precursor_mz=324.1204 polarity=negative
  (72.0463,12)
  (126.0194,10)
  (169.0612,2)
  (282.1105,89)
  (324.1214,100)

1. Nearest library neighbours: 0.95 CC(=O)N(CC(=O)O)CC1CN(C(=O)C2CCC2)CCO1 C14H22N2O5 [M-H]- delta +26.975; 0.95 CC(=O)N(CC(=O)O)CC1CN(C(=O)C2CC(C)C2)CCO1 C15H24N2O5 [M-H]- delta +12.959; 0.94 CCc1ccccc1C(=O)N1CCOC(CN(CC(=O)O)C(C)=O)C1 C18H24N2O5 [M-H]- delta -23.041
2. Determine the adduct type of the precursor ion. [M-H]-
3. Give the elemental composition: C14H19N3O6
4. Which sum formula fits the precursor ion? C14H18N3O6-
5. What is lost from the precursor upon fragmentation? C2H2O (ketene) to 282.1105
6. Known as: 2-(N-{[4-(3-methyl-1,2-oxazole-5-carbonyl)morpholin-2-yl]methyl}acetamido)acetic acid
7. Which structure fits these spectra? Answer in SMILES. CC(=O)N(CC(=O)O)CC1CN(C(=O)c2cc(C)no2)CCO1
8. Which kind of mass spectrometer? Bruker timsTOF Pro 2
9. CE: 20 eV
10. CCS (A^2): 170.5
